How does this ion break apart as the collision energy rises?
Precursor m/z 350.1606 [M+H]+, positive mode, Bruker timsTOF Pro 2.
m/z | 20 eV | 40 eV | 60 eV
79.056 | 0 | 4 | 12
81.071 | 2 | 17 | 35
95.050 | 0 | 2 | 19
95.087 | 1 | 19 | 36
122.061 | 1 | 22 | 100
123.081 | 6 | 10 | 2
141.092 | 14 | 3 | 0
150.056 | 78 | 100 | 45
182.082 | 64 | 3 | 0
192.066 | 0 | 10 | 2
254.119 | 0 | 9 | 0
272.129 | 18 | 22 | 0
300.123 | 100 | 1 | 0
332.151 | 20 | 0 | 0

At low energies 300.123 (C17H18NO4+) dominates the spectrum; 122.061 (C7H8NO+) does so at high energies.
FORMULA	C18H23NO6
SMILES	COC(=O)c1cc(OC)ccc1NC(=O)CC1(C(=O)O)CCCCC1
